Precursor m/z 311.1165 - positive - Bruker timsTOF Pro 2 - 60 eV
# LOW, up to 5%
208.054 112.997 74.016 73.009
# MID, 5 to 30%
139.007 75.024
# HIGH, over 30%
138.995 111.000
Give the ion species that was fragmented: [M+H]+
What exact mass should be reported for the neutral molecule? 310.1084
What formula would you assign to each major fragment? 138.995 C7H4ClO+; 111.000 C6H4Cl+; 75.024 C6H3+; 74.016 C6H2+
Interpret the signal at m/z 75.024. C6H3+
Q: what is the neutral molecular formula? C15H19ClN2O3
SMILES: CC(C(=O)O)N1CCCN(C(=O)c2ccc(Cl)cc2)CC1
Any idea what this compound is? 2-[4-(4-chlorobenzoyl)-1,4-diazepan-1-yl]propanoic acid
